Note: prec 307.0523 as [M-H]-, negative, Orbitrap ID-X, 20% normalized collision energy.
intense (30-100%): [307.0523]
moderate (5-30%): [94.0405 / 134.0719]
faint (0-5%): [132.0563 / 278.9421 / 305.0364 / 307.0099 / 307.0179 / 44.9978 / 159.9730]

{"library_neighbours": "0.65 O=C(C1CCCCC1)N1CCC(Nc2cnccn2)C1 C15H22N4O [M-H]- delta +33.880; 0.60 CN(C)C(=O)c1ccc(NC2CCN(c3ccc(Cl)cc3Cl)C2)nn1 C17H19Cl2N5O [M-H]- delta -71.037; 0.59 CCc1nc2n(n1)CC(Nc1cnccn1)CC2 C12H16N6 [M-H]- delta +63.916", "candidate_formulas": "C14H14Cl2N4 (+0.1 ppm), C15H11F3N2S (+0.2 ppm), C12H10ClFN6O (+2.3 ppm), C11H10FN6O2P (+2.9 ppm); 40 CHNOPSFCl formulas within 5 ppm", "formula": "C14H14Cl2N4", "fragments": "134.0719 C7H8N3-, 132.0563 C7H6N3-, 94.0405 C4H4N3-", "smiles": "Clc1ccc(N2CCC(Nc3cnccn3)C2)cc1Cl"}
